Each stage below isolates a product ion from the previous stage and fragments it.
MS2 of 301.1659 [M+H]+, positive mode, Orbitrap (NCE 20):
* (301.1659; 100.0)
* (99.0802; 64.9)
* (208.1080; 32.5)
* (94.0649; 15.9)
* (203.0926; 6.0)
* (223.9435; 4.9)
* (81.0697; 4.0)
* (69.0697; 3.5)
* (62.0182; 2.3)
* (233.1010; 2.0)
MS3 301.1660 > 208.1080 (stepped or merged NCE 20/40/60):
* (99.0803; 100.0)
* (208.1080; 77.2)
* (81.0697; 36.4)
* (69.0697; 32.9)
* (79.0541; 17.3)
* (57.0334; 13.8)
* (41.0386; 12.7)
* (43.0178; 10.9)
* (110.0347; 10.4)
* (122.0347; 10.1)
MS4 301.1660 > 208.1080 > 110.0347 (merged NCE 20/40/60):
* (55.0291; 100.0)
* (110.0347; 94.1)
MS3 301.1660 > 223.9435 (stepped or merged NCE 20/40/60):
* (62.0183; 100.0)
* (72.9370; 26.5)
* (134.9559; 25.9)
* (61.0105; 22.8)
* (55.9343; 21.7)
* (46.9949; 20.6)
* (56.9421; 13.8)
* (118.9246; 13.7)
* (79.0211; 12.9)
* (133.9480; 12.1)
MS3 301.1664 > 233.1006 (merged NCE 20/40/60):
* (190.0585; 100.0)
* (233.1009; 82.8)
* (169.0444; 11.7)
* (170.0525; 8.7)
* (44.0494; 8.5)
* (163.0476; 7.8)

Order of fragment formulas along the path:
C16H21N4O2+ -(C6H7N)-> C10H14N3O2+ -(C6H10O)-> C4H4N3O+
FORMULA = C16H20N4O2
SMILES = O=C(Nc1ccccc1)Nc1cnn(CC2CCOCC2)c1
